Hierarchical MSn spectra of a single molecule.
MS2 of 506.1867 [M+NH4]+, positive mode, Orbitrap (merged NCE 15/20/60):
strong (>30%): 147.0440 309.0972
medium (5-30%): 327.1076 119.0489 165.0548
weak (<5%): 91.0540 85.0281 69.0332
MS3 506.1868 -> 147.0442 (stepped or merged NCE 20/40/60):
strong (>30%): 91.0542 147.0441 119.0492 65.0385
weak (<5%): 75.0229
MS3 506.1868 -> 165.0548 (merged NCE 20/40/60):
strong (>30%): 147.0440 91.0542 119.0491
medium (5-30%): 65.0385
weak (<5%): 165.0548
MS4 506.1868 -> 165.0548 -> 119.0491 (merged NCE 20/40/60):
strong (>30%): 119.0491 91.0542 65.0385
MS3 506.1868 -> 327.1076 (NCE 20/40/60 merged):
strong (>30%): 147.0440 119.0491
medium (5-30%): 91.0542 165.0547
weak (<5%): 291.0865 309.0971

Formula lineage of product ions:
C21H32NO13+ -(C12H25NO11)-> C9H7O2+
C21H32NO13+ -(C12H23NO10)-> C9H9O3+ -(CH2O2)-> C8H7O+
C21H32NO13+ -(C6H13NO5)-> C15H19O8+
Best-fit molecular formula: C21H28O13
Putative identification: alpha-D-Glucopyranoside, beta-L-fructofuranosyl 6-O-[(2E)-3-(4-hydroxyphenyl)-1-oxo-2-propen-1-yl]-
SMILES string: O=C(C=Cc1ccc(O)cc1)OCC1OC(OC2(CO)OC(CO)C(O)C2O)C(O)C(O)C1O
